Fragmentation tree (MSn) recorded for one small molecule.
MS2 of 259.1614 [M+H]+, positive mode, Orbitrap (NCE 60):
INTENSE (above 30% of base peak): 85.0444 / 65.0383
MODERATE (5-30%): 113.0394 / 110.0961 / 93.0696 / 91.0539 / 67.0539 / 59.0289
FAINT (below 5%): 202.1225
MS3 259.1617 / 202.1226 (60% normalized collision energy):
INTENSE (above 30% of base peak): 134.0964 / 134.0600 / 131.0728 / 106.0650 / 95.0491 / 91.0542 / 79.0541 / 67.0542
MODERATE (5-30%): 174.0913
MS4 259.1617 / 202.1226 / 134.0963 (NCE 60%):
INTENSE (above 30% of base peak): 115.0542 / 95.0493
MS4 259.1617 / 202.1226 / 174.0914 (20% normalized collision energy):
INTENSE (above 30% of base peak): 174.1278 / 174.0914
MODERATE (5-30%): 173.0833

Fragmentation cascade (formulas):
C13H21F2N2O+, minus F2H5N gives C13H16NO+, minus C2H4 gives C11H12NO+
Which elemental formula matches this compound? C13H20F2N2O. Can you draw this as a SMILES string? CC(F)(F)C1(C(=O)N2CC3CCCC3(N)C2)CC1.
